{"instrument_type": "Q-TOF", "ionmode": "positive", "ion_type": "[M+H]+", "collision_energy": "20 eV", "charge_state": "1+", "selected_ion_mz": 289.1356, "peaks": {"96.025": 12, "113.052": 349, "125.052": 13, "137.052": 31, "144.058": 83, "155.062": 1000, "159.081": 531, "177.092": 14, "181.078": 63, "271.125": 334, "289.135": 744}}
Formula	C16H17FN2O2
Smiles	COc1cccc(C2CC(O)CN2c2ccc(F)cn2)c1
